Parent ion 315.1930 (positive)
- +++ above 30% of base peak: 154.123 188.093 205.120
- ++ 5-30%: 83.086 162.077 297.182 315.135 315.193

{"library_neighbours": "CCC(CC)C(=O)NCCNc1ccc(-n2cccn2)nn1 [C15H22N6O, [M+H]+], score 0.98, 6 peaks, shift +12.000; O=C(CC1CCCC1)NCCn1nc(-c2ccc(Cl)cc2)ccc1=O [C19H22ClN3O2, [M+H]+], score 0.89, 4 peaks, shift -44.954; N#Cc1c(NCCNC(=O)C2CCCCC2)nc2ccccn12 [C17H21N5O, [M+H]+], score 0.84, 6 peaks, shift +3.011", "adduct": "[M+H]+", "neutral_mass": "314.1855", "formula": "C16H22N6O", "precursor_ion": "C16H23N6O+", "fragments": "205.120 C9H13N6+; 188.093 C9H10N5+; 154.123 C9H16NO+", "groups": "amide; pyrazole", "smiles": "O=C(NCCNc1ccc(-n2cccn2)nn1)C1CCCCC1", "instrument": "Orbitrap ID-X", "collision_energy": "NCE 30"}
